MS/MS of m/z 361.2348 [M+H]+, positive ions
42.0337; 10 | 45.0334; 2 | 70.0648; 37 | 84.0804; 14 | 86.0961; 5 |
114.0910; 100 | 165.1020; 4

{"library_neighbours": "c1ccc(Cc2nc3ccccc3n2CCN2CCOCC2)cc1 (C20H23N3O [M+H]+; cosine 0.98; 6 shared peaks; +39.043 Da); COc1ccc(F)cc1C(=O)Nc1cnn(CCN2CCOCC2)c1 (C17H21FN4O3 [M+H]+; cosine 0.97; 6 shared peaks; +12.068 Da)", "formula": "C18H28N6O2", "fragments": "114.0910 C6H12NO+, 84.0804 C5H10N+, 70.0648 C4H8N+", "smiles": "Cn1cc(C(=O)Nc2cnn(CCN3CCOCC3)c2)c(C(C)(C)C)n1", "instrument": "Orbitrap ID-X", "collision_energy": "60% (normalized)"}
